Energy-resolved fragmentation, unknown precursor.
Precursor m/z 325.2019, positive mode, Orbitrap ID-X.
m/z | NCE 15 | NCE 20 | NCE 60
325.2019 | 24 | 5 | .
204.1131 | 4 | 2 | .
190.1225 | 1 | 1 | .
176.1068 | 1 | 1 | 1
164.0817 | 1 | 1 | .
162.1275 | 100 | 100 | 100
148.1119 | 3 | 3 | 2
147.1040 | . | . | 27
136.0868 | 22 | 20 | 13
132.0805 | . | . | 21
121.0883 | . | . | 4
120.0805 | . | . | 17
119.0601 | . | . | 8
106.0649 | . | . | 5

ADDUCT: [M+H]+
FRAGMENTS: 162.1275 C11H16N+; 147.1040 C10H13N+; 136.0868 C7H10N3+; 132.0805 C9H10N+; 120.0805 C8H10N+
FORMULA: C19H24N4O
SMILES: CCC(Nc1ccc(C)cc1C)C(=O)NN=Cc1cccc(C)n1
